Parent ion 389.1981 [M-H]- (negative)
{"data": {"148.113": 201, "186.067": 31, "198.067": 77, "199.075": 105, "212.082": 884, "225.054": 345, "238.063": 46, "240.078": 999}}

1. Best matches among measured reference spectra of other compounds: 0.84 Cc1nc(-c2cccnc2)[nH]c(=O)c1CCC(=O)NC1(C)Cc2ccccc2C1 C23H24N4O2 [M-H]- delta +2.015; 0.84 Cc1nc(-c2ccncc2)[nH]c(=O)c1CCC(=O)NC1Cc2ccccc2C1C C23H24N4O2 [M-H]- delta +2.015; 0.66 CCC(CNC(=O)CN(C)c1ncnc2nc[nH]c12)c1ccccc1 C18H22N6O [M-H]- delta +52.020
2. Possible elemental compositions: C23H26N4O2 (-0.5 ppm), C14H32ClFN4O5 (+2.2 ppm), C19H32ClFN2O3 (-8.1 ppm); 77 CHNOPSFCl formulas within 10 ppm
3. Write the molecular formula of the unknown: C23H26N4O2
4. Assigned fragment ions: 240.078 C13H10N3O2-; 225.054 C12H7N3O2-; 212.082 C12H10N3O-
5. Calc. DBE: 13
6. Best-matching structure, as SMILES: Cc1nc(-c2cccnc2)[nH]c(=O)c1CCC(=O)N(C)c1ccc(C(C)C)cc1
7. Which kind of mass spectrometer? Bruker timsTOF Pro 2
8. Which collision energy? 40 eV
9. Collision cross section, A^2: 194.2
